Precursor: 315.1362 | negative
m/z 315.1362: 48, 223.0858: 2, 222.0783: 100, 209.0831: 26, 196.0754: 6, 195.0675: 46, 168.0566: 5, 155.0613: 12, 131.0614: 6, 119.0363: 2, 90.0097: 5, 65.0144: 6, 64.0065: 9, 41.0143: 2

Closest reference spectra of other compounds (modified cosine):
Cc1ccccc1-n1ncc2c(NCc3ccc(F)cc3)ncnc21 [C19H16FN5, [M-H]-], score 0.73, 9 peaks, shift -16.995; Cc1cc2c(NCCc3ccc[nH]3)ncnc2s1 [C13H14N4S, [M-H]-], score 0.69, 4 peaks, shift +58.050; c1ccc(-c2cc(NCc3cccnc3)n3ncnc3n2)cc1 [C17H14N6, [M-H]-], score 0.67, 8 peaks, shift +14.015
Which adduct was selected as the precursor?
[M-H]-
Candidate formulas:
C14H21FN2O5 (+0.1 ppm), C18H16N6 (-0.5 ppm), C10H26ClN4O3P (+1.2 ppm), C14H27ClF2OS (-1.4 ppm), C11H22F2N2O6 (-3.5 ppm); 23 CHNOPSFCl formulas within 5 ppm
Formula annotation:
C18H16N6
Number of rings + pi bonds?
14
Canonical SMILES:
c1cc(C)cc(-n2ncc3c(NCc4cccnc4)ncnc32)c1
MS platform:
Orbitrap ID-X, MSn scans merged into one pseudo-MS2
CE:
stepped or merged NCE 20/40/45/60
